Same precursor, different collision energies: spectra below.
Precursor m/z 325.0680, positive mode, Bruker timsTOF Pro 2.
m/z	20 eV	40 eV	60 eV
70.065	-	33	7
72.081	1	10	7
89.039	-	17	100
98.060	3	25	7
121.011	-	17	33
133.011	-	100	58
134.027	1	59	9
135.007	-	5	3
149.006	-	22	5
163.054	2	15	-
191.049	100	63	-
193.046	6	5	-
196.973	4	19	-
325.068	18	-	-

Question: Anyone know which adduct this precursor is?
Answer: [M+H]+
Question: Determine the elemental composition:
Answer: C14H16N2O3S2
Question: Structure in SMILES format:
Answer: O=C(CNS(=O)(=O)c1cc2ccccc2s1)N1CCCC1
